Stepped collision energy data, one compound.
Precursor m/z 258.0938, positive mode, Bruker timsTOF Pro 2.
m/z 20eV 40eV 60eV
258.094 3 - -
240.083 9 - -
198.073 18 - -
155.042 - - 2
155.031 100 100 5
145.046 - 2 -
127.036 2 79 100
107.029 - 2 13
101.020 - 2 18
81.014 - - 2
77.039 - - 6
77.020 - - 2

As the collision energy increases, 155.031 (C8H5F2O+) gives way to 127.036 (C7H5F2+) as the dominant ion.
Adduct: [M+H]+. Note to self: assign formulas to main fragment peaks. 198.073 C10H10F2NO+; 155.031 C8H5F2O+; 127.036 C7H5F2+; 107.029 C7H4F+. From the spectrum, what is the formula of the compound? C12H13F2NO3. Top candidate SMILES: CN(CCC(=O)O)C(=O)c1ccc(C(F)F)cc1.
